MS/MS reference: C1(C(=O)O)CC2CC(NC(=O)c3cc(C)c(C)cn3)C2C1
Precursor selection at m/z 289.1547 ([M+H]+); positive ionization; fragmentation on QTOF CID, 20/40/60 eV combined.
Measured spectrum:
Large (30-100%): 151.087 [C8H11N2O+], 106.065 [C7H8N+], 93.070 [C7H9+], 77.039 [C6H5+], 289.155 [C16H21N2O3+], 91.054 [C7H7+], 134.060 [C8H8NO+]
Medium (5-30%): 271.145 [C16H19N2O2+], 79.054 [C6H7+], 243.149 [C15H19N2O+], 133.077 [C8H9N2+], 121.065 [C8H9O+], 111.080 [C7H11O+]
Collision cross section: 173.6
